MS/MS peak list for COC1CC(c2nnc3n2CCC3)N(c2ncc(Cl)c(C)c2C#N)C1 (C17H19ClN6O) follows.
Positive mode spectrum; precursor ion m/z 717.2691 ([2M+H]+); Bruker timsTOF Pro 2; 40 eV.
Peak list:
30-100%: 359.139. 5-30%: 250.075. 0-5%: 110.072.
Ion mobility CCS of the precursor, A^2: 245.9
